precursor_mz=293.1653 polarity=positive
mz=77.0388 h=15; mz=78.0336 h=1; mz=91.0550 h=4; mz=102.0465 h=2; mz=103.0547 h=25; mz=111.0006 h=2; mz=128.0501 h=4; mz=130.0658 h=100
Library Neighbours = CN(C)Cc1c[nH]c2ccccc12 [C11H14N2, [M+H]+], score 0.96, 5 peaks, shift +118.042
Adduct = [M+H]+
Formula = C19H20N2O
Diagnostic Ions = 91.0550 = benzyl/tropylium, 77.0388 = phenyl
Smiles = CCN(Cc1ccc2[nH]ccc2c1)C(=O)c1ccccc1C
Name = N-ethyl-N-[(1H-indol-5-yl)methyl]-2-methylbenzamide
Instrument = Bruker timsTOF Pro 2
Collision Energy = 60 eV
Ccs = 169.7
